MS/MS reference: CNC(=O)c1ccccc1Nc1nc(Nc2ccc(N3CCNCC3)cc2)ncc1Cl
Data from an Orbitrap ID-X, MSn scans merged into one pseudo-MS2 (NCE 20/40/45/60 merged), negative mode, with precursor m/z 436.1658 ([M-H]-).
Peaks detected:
strong (>30%): 157.0645 201.1141 [C11H13N4-] 436.1640 [C22H23ClN7O-]
medium (5-30%): 100.9911 130.0536 [C8H6N2-] 131.0488 144.0567 156.0567 317.1274 405.1218 [C21H18ClN6O-]
weak (<5%): 142.0410 259.0383 [C12H8ClN4O-] 379.1424 [C20H20ClN6-] 400.1872 [C22H22N7O-]
